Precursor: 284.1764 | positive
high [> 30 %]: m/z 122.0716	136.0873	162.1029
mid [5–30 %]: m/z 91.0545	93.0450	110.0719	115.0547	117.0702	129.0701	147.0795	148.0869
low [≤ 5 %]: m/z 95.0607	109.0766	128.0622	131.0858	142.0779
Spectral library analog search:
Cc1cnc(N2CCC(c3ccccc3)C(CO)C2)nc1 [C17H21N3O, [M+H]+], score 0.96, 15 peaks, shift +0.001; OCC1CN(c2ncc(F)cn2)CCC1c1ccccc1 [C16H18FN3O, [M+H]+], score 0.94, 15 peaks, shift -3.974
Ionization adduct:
[M+H]+
Monoisotopic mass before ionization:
283.1685
Elemental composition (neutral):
C17H21N3O
Key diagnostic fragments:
91.0545 = benzyl/tropylium
Which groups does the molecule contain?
alcohol; benzene ring; piperidine; pyrimidine
Identify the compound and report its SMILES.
Cc1ccnc(N2CCC(c3ccccc3)C(CO)C2)n1
MS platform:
Bruker timsTOF Pro 2
Energy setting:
40 eV
CCS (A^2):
167.4
